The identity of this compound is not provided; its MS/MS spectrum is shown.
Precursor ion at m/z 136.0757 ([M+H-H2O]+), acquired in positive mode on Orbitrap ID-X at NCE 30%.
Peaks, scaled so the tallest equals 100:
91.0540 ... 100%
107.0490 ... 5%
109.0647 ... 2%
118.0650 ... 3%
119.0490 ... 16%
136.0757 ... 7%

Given [M+H-H2O]+, one obtains M = 136.0757 + 17.0033 = 153.0790 Da.
Nothing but C8H11NO2 fits inside 5 ppm (+0.1 ppm off, RDBE 4).
Top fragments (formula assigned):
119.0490 C8H7O+, loss of ammonia (H3N)
107.0490 C7H7O+, loss of CH3N
91.0540 C7H7+, loss of CH3NO; benzyl/tropylium
What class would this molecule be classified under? Benzenoids > Phenols > 1-hydroxy-2-unsubstituted benzenoids
Best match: Octopamine (C8H11NO2), SMILES NCC(O)c1ccc(O)cc1
